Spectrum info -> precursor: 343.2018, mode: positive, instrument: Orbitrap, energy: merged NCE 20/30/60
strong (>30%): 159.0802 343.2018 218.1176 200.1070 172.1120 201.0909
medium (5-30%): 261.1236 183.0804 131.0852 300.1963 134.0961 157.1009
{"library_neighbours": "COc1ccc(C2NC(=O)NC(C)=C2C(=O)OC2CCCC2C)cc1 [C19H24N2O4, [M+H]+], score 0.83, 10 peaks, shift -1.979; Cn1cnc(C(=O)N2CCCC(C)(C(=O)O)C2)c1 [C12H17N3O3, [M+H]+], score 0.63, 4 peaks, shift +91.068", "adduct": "[M+H]+", "neutral_mass": "342.1943", "candidate_formulas": "C20H26N2O3 (+0.5 ppm), C16H30F3O2P (+2.8 ppm), C15H26F4N2O2 (+4.3 ppm); 20 CHNOPSFCl formulas within 5 ppm", "formula": "C20H26N2O3", "fragments": "218.1176 C13H16NO2+, 201.0909 C13H13O2+, 200.1070 C13H14NO+, 172.1120 C12H14N+, 159.0802 C11H11O+", "smiles": "CCc1ccc(C2NC(=O)NC(C)=C2C(=O)OC2CCCCC2)cc1"}
